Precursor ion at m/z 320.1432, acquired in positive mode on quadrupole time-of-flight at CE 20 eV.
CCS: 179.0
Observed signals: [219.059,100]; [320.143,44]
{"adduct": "[M+H]+", "candidate_formulas": "C11H24F3N3S2 (-1.4 ppm), C16H21N3O2S (+1.5 ppm), C21H18FNO (-4.1 ppm), C16H18FN3O3 (+8.5 ppm); 42 CHNOPSFCl formulas within 10 ppm", "formula": "C16H21N3O2S", "fragments": "219.059 C11H11N2OS+", "smiles": "c12ccccc1n(CC)c(SCC(=O)NCC1CCCO1)n2"}
